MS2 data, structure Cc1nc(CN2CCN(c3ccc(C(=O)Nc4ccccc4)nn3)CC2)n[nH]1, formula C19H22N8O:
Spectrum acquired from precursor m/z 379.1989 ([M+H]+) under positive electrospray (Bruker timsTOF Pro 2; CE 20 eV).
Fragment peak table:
high, above 30% of base peak	241.108 [C13H13N4O+] 286.141 [C13H16N7O+] 379.199 [C19H23N8O+]
mid, 5-30%	296.151 [C16H18N5O+] 304.151
low, below 5%	139.098 [C6H11N4+] 258.136 267.124 [C15H15N4O+]
CCS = 204.3
